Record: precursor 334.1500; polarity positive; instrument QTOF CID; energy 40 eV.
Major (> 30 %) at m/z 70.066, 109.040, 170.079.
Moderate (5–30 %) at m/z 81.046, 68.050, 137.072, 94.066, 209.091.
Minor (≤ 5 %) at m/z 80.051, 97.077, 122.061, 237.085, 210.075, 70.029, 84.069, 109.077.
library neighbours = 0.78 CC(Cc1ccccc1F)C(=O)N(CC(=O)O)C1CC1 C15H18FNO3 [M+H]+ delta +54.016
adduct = [M+H]+
formula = C13H18F3N5O2
fragments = 170.079 C6H11F3NO+; 70.066 C4H8N+; 68.050 C4H6N+
diagnostic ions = 70.066 = pyrrolinium (proline/pyrrolidine immonium)
groups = amide; secondary amine; morpholine; pyrrolidine; trifluoromethyl
smiles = CC1C(C(F)(F)F)OCCN1C(=O)c1cn(C2CCNC2)nn1
name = rac-(2R,3R)-3-methyl-4-[1-(pyrrolidin-3-yl)-1H-1,2,3-triazole-4-carbonyl]-2-(trifluoromethyl)morpholine
